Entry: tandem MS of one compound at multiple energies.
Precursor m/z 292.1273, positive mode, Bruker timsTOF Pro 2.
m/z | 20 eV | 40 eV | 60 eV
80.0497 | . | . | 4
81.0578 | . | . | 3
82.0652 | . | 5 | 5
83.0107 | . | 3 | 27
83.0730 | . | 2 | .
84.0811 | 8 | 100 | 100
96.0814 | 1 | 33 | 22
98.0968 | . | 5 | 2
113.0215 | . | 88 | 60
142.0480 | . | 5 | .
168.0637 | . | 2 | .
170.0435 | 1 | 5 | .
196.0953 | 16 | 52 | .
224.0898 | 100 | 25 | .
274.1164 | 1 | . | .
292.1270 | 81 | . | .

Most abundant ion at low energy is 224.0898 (C9H13F3NO2+); at high energy it is 84.0811 (C5H10N+).
In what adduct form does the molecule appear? [M+H]+. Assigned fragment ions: 224.0898 C9H13F3NO2+, 196.0953 C8H13F3NO+, 113.0215 C3H4F3O+, 96.0814 C6H10N+, 84.0811 C5H10N+, 83.0107 C2H2F3+. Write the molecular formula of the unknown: C12H16F3N3O2. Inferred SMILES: C1CCC(n2cccn2)CN1C(=O)COCC(F)(F)F.
